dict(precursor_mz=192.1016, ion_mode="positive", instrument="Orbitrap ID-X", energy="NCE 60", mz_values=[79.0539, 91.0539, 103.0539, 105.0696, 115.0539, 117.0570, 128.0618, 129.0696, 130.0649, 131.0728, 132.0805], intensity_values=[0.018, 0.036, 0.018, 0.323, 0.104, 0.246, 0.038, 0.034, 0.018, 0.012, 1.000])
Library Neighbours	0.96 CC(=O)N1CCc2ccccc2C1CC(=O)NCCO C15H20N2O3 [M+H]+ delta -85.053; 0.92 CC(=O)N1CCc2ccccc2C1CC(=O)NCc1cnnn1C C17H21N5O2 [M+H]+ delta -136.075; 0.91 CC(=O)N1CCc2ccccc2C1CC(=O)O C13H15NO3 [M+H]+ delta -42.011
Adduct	[M+H]+
Candidate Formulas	C11H13NO2 (-1.6 ppm), C6H14ClN5 (+2.9 ppm)
Formula	C11H13NO2
Fragments	132.0805 C9H10N+; 129.0696 C10H9+; 128.0618 C10H8+; 117.0570 C8H7N+; 115.0539 C9H7+; 105.0696 C8H9+; 91.0539 C7H7+
Smiles	O=C(O)CC1NCCc2ccccc21
